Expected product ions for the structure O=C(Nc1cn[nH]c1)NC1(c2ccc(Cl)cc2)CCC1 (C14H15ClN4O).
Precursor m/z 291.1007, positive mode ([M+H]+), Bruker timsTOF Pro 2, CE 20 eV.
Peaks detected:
    m/z: 165.047; h: 100
    m/z: 127.062; h: 81
    m/z: 110.035; h: 24
    m/z: 291.102; h: 18
    m/z: 137.016; h: 16
    m/z: 130.078; h: 7
    m/z: 129.071; h: 4
    m/z: 84.056; h: 2
